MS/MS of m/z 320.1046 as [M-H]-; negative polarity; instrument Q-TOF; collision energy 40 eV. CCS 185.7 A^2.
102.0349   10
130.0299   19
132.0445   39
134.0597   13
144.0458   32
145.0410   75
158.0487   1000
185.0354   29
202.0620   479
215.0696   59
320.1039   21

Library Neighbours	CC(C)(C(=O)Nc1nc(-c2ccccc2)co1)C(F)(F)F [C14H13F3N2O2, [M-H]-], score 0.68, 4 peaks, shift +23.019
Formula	C18H15N3O3
Groups	amide, benzene ring
Smiles	CNC(=O)c1cccc(C(=O)Nc2cc(-c3ccccc3)on2)c1
Name	N1-methyl-N3-(5-phenyl-1,2-oxazol-3-yl)benzene-1,3-dicarboxamide
